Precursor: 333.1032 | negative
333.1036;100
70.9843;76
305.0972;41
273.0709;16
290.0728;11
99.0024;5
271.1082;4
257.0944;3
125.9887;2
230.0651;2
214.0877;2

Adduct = [M-H]-
Formula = C15H18N4O3S
Groups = methoxy, urea, benzene ring, pyrrolidine
Smiles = COc1ccc(C2CCCN2C(=O)Nc2cnns2)c(OC)c1
Name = 2-(2,4-dimethoxyphenyl)-N-(1,2,3-thiadiazol-5-yl)pyrrolidine-1-carboxamide
Instrument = Bruker timsTOF Pro 2
Collision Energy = 20/40/60 eV combined
Ccs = 183.6
